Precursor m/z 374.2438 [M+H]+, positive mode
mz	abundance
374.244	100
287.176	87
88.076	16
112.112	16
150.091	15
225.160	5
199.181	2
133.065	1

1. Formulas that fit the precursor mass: C21H31N3O3 (0.0 ppm), C16H34F3N3OS (-2.5 ppm), C21H34ClF2N (+4.7 ppm); 18 CHNOPSFCl formulas within 5 ppm
2. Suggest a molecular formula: C21H31N3O3
3. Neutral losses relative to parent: C4H9NO (morpholine) to 287.176
4. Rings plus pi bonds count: 8
5. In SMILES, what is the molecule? C1CCCCC1(CNC(=O)NC1COc2ccccc2C1)N1CCOCC1
6. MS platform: Orbitrap ID-X
7. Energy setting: 20% (normalized)
